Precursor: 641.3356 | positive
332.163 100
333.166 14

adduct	[2M+Na]+
formula	C20H23NO2
rdbe	10
instrument	Bruker timsTOF Pro 2
collision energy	40 eV
ccs	252.5
